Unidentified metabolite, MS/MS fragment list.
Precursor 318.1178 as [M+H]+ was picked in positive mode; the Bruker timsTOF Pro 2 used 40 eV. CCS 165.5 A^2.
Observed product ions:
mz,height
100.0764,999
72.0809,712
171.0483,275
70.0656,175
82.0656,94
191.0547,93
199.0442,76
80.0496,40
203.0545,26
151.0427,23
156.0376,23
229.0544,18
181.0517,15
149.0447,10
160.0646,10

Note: [M+H]+ assumed; M = 318.1178 - 1.0073 = 317.1105 Da.
Tolerance 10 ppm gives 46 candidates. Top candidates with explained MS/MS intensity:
C13H18F2N3O2P +0.2 ppm, 100%
C12H14F3N5O2 +1.8 ppm, 100%
C15H13F2N5O +5.4 ppm, 100%
Explained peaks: C12H14F3N5O2 ties C15H13F2N5O. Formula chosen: C12H14F3N5O2 (+1.8 ppm, RDBE 7).
Fragment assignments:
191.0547 C6H6F3N4+, loss of C6H9NO2
100.0764 C5H10NO+, loss of C7H5F3N4O
82.0656 C5H8N+, loss of C7H7F3N4O2
80.0496 C5H6N+, loss of C7H9F3N4O2
72.0809 C4H10N+, loss of C8H5F3N4O2
70.0656 C4H8N+, loss of C8H7F3N4O2
The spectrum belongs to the C12H14F3N5O2 compound CC1CNCC(c2nc(-c3cn(C)nc3C(F)(F)F)no2)O1.
